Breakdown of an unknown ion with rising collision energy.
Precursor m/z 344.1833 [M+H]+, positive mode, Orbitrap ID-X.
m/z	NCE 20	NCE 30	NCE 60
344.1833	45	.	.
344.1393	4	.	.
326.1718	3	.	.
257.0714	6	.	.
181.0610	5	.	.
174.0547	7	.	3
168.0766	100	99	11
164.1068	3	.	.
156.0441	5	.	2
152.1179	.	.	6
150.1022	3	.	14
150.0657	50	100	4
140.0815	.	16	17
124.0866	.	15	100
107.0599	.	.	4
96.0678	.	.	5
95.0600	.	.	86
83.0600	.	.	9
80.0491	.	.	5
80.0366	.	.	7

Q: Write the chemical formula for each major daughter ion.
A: 150.1022 C8H12N3+, 150.0657 C7H8N3O+, 140.0815 C6H10N3O+, 124.0866 C6H10N3+, 95.0600 C5H7N2+
Q: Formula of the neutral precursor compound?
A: C16H21N7O2
Q: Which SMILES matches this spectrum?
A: Cc1cc(N2CCC(NC(=O)c3cnc(N(C)C)cn3)C2=O)n(C)n1
Q: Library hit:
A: N-[1-(1,3-dimethyl-1H-pyrazol-5-yl)-2-oxopyrrolidin-3-yl]-5-(dimethylamino)pyrazine-2-carboxamide
